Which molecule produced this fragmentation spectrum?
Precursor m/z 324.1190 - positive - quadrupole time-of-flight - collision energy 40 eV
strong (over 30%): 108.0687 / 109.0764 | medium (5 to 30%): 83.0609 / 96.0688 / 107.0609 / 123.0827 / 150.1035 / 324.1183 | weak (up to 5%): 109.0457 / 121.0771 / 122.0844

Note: [M+H]+ assumed; M = 324.1190 - 1.0073 = 323.1117 Da.
Formula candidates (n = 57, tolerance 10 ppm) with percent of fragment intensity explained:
C8H18FN9S2 +2.0 ppm, 100%
C11H18FN3O7 -3.6 ppm, 100%
C15H18FN3O2S +4.2 ppm, 100%
Explained-intensity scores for C15H18FN3O2S and C8H18FN9S2 are indistinguishable; the molecular formula is C15H18FN3O2S (+4.2 ppm, RDBE 8).
The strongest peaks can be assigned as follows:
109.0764 C6H9N2+, loss of C9H10FNO2S
108.0687 C6H8N2+, loss of C9H11FNO2S
96.0688 C5H8N2+, loss of C10H11FNO2S
83.0609 C4H7N2+, loss of C11H12FNO2S
Each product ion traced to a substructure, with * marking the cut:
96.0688 *C(*)c1nccn1C
83.0609 *c1nccn1C
Our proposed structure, C1(c2nccn2C)CCN(S(=O)(=O)c2cccc(F)c2C)C1, matches the formula C15H18FN3O2S.
